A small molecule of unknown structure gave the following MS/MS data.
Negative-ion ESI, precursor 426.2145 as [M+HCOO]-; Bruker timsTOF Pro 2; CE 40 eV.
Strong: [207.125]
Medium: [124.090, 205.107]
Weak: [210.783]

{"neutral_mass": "381.2165", "fragments": "207.125 C10H15N4O-", "formula": "C21H27N5O2", "rdbe": "11", "groups": "methoxy, aniline nitrogen, urea, benzene ring, piperidine, pyrimidine", "smiles": "COc1ccnc(NC2CCN(C(=O)NC(c3ccccc3)C3CC3)CC2)n1", "name": "N-[cyclopropyl(phenyl)methyl]-4-[(4-methoxypyrimidin-2-yl)amino]piperidine-1-carboxamide"}
